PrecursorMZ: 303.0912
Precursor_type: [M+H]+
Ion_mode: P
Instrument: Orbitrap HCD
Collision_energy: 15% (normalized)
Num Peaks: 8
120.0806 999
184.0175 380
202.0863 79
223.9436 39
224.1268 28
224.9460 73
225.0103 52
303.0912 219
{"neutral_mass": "302.0837", "formula": "C14H14N4O2S", "precursor_ion": "C14H15N4O2S+", "fragments": "202.0863 C12H12NO2+, 184.0175 C6H6N3O2S+, 120.0806 C8H10N+", "smiles": "Cc1ccc(N2CC(C(=O)Nc3nncs3)CC2=O)cc1", "name": "1-(4-methylphenyl)-5-oxo-N-(1,3,4-thiadiazol-2-yl)pyrrolidine-3-carboxamide"}
